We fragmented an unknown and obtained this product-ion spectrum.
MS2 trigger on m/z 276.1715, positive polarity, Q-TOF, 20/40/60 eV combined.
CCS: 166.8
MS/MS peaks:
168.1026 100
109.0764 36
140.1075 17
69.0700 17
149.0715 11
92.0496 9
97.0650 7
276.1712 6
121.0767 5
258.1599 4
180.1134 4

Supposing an [M+H]+ ion, M works out to 276.1715 - 1.0073 = 275.1642 Da.
Within 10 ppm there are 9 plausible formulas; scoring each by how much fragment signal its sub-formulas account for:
C8H21N9S +0.6 ppm, 79%
C12H22FN3O3 -1.1 ppm, 84%
C13H26NO3P -2.9 ppm, 67%
C15H21N3O2 +3.1 ppm, 98%
C12H25N3O2S -9.2 ppm, 84%
Final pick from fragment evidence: C15H21N3O2, at +3.1 ppm, RDBE 7.
Major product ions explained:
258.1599 C15H20N3O+, loss of water (H2O)
168.1026 C9H14NO2+, loss of C6H8N2
149.0715 C8H9N2O+, loss of C7H13NO
140.1075 C8H14NO+, loss of C7H8N2O
121.0767 C7H9N2+, loss of C8H13NO2
109.0764 C6H9N2+, loss of C9H13NO2
97.0650 C6H9O+, loss of C9H13N3O
92.0496 C6H6N+, loss of C9H16N2O2
69.0700 C5H9+, loss of C10H13N3O2
Pieces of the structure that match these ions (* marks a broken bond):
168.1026 *C(=O)CN(C)C(=O)C1CCCC1
149.0715 *CC(=O)Nc1cc(C)ccn1
140.1075 *CN(C)C(=O)C1CCCC1
109.0764 *Nc1cc(C)ccn1
Everything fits O=C(CN(C)C(=O)C1CCCC1)Nc1cc(C)ccn1, a C15H21N3O2 molecule.
